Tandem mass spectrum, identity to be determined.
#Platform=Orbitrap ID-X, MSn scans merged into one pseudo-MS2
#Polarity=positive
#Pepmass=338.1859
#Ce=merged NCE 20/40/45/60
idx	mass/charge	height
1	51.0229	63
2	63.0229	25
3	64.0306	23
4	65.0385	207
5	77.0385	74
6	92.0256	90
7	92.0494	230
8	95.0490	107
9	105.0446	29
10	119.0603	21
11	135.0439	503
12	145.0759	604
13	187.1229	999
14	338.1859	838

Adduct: [M+H]+
Neutral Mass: 337.1790
Precursor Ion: C20H24N3O2+
Fragments: 187.1229 C12H15N2+; 145.0759 C9H9N2+; 135.0439 C8H7O2+
Diagnostic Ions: 135.0439 = methylenedioxybenzyl or methoxybenzoyl; 77.0385 = phenyl
Formula: C20H23N3O2
Rdbe: 11
Groups: amide, methoxy, benzene ring, imidazole
Smiles: CCCn1c(CCNC(=O)c2ccccc2OC)nc2ccccc21
